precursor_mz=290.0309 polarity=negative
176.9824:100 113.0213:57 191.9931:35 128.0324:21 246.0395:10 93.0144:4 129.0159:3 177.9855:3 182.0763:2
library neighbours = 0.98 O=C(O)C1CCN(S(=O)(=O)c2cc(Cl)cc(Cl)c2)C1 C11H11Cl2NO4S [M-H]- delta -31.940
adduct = [M-H]-
formula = C11H11F2NO4S
fragments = 191.9931 C6H4F2NO2S-; 176.9824 C6H3F2O2S-; 113.0213 C6H3F2-
smiles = O=C(O)C1CCN(S(=O)(=O)c2cc(F)cc(F)c2)C1
instrument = Bruker timsTOF Pro 2
collision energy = 40 eV
ccs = 164.3
